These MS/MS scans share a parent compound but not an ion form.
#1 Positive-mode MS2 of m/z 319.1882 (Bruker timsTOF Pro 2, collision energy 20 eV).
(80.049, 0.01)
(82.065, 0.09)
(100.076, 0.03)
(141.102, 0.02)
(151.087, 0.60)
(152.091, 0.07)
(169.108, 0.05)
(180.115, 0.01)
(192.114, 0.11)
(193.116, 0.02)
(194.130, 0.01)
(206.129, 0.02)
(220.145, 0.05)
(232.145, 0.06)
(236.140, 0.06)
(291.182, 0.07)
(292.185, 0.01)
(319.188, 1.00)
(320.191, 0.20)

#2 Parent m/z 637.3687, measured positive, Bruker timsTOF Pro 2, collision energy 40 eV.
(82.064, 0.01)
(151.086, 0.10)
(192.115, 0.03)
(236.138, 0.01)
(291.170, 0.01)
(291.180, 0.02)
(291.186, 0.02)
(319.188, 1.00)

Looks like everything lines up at 318.1809 from 319.1882 as [M+H]+, 318.1807 from 637.3687 as [2M+H]+ neutral.
1. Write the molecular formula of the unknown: C15H22N6O2
2. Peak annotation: from the [2M+H]+ precursor, 319.188 C15H23N6O2+, 151.086 C8H11N2O+
3. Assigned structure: OC1(Cn2ccnn2)CCN(C(=O)c2cc(C(C)(C)C)n[nH]2)C1
4. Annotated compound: 1-(3-tert-butyl-1H-pyrazole-5-carbonyl)-3-[(1H-1,2,3-triazol-1-yl)methyl]pyrrolidin-3-ol
